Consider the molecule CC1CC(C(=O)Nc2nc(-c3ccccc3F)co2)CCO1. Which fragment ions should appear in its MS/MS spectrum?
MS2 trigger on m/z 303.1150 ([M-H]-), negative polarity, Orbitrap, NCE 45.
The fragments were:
abundant, 30-100%: 177.0462
less abundant, 5-30%: 157.0401 [C9H5N2O-],176.0385,134.0406 [C8H5FN-]
low abundance, 0-5%: 156.0323 [C9H4N2O-],149.0513 [C8H6FN2-],41.9981 [CNO-]
